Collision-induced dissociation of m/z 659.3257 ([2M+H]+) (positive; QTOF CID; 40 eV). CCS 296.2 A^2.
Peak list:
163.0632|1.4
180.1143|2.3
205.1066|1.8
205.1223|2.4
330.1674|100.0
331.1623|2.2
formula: C15H19N7O2
precursor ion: C30H39N14O4+
smiles: Cn1ccn2c(CN(C)c3cc(C)nc(COC)n3)nnc2c1=O
